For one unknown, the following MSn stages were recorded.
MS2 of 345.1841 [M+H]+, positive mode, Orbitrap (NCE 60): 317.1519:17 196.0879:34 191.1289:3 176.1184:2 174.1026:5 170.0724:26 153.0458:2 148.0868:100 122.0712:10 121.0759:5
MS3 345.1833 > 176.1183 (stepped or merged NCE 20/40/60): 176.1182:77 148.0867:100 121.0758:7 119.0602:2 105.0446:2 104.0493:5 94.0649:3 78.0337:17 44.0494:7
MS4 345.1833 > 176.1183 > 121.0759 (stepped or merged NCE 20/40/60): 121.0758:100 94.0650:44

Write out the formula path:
C17H22FN6O+ -(C7H8FN3O)-> C10H14N3+ -(C3H5N)-> C7H9N2+
Candidate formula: C17H21FN6O. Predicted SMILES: Cc1nc(N2CCN(c3cc(C4CCC4)ncn3)CC2)[nH]c(=O)c1F.
